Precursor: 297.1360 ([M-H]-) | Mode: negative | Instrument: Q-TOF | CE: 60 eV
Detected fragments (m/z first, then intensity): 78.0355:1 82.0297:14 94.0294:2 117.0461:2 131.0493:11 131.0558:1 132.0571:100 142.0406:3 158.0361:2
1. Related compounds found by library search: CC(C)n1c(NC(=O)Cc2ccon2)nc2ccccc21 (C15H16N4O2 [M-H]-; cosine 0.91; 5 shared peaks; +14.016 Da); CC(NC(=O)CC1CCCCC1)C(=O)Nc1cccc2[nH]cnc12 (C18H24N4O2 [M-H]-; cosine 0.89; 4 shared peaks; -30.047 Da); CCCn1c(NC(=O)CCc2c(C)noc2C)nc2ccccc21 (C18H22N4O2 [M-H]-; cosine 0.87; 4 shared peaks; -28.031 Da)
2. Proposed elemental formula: C16H18N4O2
3. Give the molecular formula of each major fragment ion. 142.0406 C8H4N3-, 132.0571 C7H6N3-, 82.0297 C4H4NO-
4. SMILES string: O=C(Cc1cc(C)on1)Nc1nc2ccccc2n1C(C)C
5. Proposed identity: 2-(5-methyl-1,2-oxazol-3-yl)-N-[1-(propan-2-yl)-1H-1,3-benzodiazol-2-yl]acetamide
